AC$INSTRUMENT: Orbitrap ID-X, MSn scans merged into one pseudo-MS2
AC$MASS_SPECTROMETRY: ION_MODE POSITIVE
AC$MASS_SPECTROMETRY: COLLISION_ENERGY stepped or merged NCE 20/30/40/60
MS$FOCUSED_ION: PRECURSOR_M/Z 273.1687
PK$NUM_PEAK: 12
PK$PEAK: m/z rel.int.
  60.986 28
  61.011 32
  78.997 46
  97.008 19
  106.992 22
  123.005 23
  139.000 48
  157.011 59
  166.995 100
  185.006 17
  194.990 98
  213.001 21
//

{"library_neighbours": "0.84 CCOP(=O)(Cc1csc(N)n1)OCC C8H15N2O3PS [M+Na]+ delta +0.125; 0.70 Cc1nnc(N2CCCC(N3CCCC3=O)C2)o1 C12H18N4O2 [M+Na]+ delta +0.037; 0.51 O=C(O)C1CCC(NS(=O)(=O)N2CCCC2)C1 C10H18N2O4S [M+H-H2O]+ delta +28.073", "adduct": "[M+Na]+", "neutral_mass": "250.1794", "candidate_formulas": "C13H22N4O (+0.5 ppm), C10H23FN4O2 (-4.1 ppm)", "formula": "C13H22N4O", "smiles": "C1(N(CC)C(=O)Nc2c(C)nn(CC)c2C)CC1"}
